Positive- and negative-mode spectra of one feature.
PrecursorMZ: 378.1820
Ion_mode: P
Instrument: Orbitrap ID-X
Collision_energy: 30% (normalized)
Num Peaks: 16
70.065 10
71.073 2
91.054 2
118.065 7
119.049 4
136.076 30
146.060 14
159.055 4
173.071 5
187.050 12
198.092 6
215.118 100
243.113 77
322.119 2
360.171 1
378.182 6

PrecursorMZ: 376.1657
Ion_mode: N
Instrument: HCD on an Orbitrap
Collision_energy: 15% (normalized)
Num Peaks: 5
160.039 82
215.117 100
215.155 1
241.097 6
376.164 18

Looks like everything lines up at 377.1747 from 378.1820 as [M+H]+; 377.1730 from 376.1657 as [M-H]- neutral.
Formula	C22H23N3O3
Fragments	from the [M-H]- precursor, 241.097 C14H13N2O2-; 215.117 C13H15N2O-; 160.039 C9H6NO2-
Smiles	CC(C)Cn1nc(CC(=O)NCC(=O)c2ccccc2)c2ccccc2c1=O
Name	EiM08-38448
